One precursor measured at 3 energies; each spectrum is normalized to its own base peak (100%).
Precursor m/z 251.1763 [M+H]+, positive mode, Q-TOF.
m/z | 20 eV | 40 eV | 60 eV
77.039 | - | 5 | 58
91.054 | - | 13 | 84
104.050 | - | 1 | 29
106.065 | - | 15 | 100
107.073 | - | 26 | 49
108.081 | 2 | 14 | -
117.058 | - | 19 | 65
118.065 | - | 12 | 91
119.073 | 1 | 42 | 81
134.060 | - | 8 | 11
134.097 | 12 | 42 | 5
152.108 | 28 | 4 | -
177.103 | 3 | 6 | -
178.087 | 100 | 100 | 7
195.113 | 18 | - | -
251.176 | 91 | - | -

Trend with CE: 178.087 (C10H12NO2+) dominant early, 106.065 (C7H8N+) dominant late.
{"fragments": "195.113 C10H15N2O2+, 178.087 C10H12NO2+, 152.108 C9H14NO+, 134.097 C9H12N+, 134.060 C8H8NO+, 119.073 C8H9N+, 118.065 C8H8N+, 117.058 C8H7N+", "formula": "C14H22N2O2", "smiles": "CCC(C)NC(=O)c1ccc(NCCO)c(C)c1"}
